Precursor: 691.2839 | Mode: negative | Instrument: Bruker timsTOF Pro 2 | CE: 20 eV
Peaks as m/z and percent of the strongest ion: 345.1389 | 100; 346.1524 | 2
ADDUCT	[2M-H]-
FORMULA	C17H22N4O2S
